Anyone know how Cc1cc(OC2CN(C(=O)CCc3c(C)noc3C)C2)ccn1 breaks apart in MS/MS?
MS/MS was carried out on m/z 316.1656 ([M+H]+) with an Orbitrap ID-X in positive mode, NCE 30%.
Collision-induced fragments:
56.0494	56	C3H6N+
110.0598	999	C6H8NO+
151.0864	66	C8H11N2O+
152.0704	365	C8H10NO2+
207.1127	50	C11H15N2O2+
316.1651	161	C17H22N3O3+
